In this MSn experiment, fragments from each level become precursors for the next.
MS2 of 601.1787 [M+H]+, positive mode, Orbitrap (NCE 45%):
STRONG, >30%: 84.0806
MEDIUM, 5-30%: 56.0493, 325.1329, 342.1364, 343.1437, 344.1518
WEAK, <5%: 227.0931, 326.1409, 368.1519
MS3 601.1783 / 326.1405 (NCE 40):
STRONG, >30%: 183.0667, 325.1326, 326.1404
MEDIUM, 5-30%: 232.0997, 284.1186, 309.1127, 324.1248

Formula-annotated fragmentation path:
C31H30ClN6O3S+, minus C11H14ClNO3S gives C20H16N5+
Q: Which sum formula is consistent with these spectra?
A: C31H29ClN6O3S
Q: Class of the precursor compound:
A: Organoheterocyclic compounds > Diazines > Pyrimidines and pyrimidine derivatives
Q: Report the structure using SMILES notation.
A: Cc1ccc2c(NS(=O)(=O)c3ccccc3Cl)cccc2c1Oc1ncccc1-c1ccnc(NC2CCCNC2)n1
Q: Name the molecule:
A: Kira8
